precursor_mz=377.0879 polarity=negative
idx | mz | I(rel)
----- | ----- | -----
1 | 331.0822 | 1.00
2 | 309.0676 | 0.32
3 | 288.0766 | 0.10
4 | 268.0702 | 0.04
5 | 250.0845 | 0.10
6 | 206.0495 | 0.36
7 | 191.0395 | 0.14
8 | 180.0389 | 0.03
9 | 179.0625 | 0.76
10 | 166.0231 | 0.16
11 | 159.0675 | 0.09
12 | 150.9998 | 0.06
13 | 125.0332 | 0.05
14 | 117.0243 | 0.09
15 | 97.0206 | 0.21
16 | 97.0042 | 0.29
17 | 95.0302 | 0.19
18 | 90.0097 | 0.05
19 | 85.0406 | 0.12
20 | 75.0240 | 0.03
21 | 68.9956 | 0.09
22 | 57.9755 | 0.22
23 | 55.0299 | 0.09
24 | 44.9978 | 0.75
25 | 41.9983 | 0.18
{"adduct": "[M+HCOO]-", "candidate_formulas": "C13H12F4N4O2 (+0.2 ppm), C12H13N8O2P (-0.6 ppm), C11H9FN10O2 (+0.9 ppm), C11H17FN6OS2 (+2.3 ppm), C8H13ClF4N8 (+2.8 ppm); 45 CHNOPSFCl formulas within 5 ppm", "formula": "C13H12F4N4O2", "diagnostic_ions": "41.9983 = cyanate", "groups": "amide; benzene ring; trifluoromethyl; aryl fluoride", "smiles": "Cn1c(C(F)(F)F)nn(CC(=O)NCc2ccc(F)cc2)c1=O", "instrument": "Orbitrap ID-X, MSn scans merged into one pseudo-MS2", "collision_energy": "NCE 15/20/40/60 merged"}
